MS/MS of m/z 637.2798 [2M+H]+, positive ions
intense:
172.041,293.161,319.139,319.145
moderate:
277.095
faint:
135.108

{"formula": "C20H18N2O2", "smiles": "CC1CCc2ccccc2N1C(=O)c1coc(-c2ccccc2)n1", "instrument": "Bruker timsTOF Pro 2", "collision_energy": "60 eV", "ccs": "239.4"}
